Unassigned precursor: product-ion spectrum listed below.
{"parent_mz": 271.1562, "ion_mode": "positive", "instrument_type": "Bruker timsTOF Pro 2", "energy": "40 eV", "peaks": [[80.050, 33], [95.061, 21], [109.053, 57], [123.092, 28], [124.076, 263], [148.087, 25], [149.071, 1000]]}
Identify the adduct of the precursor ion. [M+H]+. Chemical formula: C15H18N4O. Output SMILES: CCc1cnccc1NC(=O)c1cc(C2CC2)n(C)n1.
